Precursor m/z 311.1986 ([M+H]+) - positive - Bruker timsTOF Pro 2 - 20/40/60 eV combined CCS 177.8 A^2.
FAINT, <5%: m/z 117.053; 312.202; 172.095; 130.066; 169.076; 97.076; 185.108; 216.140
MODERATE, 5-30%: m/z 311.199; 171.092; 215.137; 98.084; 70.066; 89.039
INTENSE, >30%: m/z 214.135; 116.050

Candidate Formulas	C15H31ClO4 (+0.8 ppm), C16H26F4O (-2.1 ppm), C17H22N6 (+2.3 ppm), C11H24F2N6O2 (-5.0 ppm), C16H26N2O4 (+6.7 ppm); 24 CHNOPSFCl formulas within 10 ppm
Formula	C17H22N6
Fragments	214.135 C13H16N3+, 171.092 C11H11N2+, 116.050 C8H6N+, 98.084 C5H10N2+, 70.066 C4H8N+
Groups	tertiary amine, nitrile, benzene ring, piperazine
Name	4-({4-[(4,5-dimethyl-4H-1,2,4-triazol-3-yl)methyl]piperazin-1-yl}methyl)benzonitrile
Smiles	Cc1nnc(CN2CCN(Cc3ccc(C#N)cc3)CC2)n1C
